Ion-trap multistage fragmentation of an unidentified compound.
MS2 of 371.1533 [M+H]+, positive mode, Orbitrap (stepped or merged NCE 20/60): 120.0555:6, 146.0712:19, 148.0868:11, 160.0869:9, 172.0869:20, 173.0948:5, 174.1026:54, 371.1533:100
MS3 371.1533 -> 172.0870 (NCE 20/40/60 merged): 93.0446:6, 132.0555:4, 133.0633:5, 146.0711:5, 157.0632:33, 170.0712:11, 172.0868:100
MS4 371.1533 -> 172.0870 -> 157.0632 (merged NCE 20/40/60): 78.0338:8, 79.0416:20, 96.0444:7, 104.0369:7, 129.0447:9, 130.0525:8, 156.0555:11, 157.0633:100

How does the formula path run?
C19H23N4O2S+ -(C9H13NO2S)-> C10H10N3+ -(CH3)-> C9H7N3+
formula	C19H22N4O2S
name	3-{3-ETHYL-3H-IMIDAZO[4,5-B]PYRIDIN-2-YL}-1-(3-METHYLBENZENESULFONYL)PYRROLIDINE
smiles	O=S(=O)(c1cccc(C)c1)N1CCC(c2nc3cccnc3n2CC)C1
